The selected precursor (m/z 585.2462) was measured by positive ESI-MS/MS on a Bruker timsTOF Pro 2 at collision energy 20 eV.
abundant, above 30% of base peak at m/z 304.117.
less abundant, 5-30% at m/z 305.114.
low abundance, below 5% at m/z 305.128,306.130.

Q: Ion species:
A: [2M+Na]+
Q: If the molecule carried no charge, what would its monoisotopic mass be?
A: 281.1277
Q: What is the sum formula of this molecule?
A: C15H15N5O
